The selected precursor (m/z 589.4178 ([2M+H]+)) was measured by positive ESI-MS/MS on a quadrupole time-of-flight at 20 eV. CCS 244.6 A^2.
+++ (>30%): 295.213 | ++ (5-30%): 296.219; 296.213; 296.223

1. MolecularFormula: C15H26N4O2
